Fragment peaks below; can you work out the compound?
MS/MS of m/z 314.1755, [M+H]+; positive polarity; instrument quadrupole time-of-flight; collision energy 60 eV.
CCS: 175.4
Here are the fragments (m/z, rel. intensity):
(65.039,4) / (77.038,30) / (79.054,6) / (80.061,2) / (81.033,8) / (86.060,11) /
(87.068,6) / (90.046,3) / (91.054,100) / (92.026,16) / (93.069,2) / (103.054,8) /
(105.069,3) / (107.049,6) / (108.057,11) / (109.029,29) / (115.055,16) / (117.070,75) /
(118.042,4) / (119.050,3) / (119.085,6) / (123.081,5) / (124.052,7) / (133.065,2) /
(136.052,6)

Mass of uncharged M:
313.1678
Which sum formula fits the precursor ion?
C19H24NO3+
Base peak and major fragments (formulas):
117.070 C9H9+; 91.054 C7H7+; 77.038 C6H5+
Fragment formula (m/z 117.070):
C9H9+
Which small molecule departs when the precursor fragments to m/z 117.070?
C10H15NO3
Diagnostic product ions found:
91.054 = benzyl/tropylium, 77.038 = phenyl
Which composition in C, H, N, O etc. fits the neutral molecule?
C19H23NO3
IHD?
9
Substructures:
amide; methoxy; benzene ring
2D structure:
COc1ccc(OC(C)C(=O)NCCCc2ccccc2)cc1
